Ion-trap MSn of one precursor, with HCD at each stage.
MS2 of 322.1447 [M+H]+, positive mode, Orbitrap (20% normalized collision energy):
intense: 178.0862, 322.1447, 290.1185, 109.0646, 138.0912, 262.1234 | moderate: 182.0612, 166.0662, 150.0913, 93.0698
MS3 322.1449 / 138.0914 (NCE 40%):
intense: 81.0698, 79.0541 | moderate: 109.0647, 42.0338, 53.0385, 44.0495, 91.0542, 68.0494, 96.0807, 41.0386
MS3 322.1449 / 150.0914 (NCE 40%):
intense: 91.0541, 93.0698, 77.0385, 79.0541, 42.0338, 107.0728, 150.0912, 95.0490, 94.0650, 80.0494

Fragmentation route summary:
C17H21FNO4+, minus C9H9FO3 gives C8H12NO+
C17H21FNO4+, minus C8H9FO3 gives C9H12NO+
FORMULA	C17H20FNO4
SMILES	COC(=O)C1CC12CCN(C(=O)COc1ccc(F)cc1)CC2
